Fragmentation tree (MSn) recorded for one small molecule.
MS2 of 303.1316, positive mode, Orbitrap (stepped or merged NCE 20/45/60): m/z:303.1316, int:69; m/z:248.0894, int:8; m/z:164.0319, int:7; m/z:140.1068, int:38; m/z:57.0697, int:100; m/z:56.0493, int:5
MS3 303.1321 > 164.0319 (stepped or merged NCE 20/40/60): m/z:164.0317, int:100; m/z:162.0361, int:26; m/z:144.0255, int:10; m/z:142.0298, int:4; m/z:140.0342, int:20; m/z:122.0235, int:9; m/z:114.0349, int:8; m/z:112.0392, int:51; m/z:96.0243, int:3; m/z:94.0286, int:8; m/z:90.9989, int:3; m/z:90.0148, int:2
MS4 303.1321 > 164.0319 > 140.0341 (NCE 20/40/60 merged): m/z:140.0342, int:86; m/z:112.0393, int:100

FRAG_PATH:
C14H18F3N2O2+ -(C8H13NO)-> C6H5F3NO+
adduct	[M+H]+
formula	C14H17F3N2O2
smiles	CC(C)(C)C(=O)N1CC(Oc2ccnc(C(F)(F)F)c2)C1
